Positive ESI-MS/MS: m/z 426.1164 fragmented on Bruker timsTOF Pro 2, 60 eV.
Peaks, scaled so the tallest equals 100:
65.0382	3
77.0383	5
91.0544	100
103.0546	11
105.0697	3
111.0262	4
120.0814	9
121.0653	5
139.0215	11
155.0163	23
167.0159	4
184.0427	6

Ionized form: [M+H]+
Composition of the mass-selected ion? C18H24N3O5S2+
MS2 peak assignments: 155.0163 C7H7O2S+, 103.0546 C8H7+, 91.0544 C7H7+
Precursor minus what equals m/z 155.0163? C11H17N3O3S
Molecular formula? C18H23N3O5S2
Output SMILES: Cc1ccc(S(=O)(=O)NCCC(=O)NCCc2ccc(S(N)(=O)=O)cc2)cc1
